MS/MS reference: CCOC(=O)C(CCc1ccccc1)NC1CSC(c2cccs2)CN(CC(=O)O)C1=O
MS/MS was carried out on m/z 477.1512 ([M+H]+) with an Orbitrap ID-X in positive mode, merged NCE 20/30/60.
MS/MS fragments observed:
**ABUNDANT [30-100%]** 111.0259, 138.0367, 162.0368, 166.9981, 178.0318, 184.0423, 190.0318, 242.0298, 270.0249
**LESS ABUNDANT [5-30%]** 224.0188, 224.0377, 236.0372
